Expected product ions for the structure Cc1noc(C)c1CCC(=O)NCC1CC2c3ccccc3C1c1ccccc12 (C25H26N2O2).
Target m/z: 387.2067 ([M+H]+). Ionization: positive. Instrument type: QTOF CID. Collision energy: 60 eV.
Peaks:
No.	ProductMz	Abundance	assignment
1	68.0499	171	C4H6N+
2	82.0657	62	C5H8N+
3	91.0550	180	C7H7+
4	110.0609	596	C6H8NO+
5	126.0923	75	C7H12NO+
6	141.0705	72	C11H9+
7	152.0709	75	C8H10NO2+
8	178.0785	1000	C14H10+
9	191.0862	240	C15H11+
10	203.0860	76	C16H11+
11	204.0936	159	C16H12+
12	219.1170	44	C17H15+
Collision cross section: 195.3
